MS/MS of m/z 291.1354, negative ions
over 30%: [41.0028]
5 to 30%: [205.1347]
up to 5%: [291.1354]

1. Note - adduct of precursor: [M-H]-
2. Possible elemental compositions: C15H26ClFS (-0.3 ppm), C15H20N2O4 (+1.3 ppm), C16H16N6 (-3.3 ppm); 12 CHNOPSFCl formulas within 5 ppm
3. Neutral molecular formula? C15H20N2O4
4. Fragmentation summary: 205.1347 C12H17N2O-; 41.0028 C2HO-
5. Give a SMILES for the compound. CCC1(C(=O)N2CCC(c3cc(C(=O)O)on3)CC2)CC1
6. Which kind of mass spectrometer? Orbitrap ID-X
7. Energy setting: 15% (normalized)
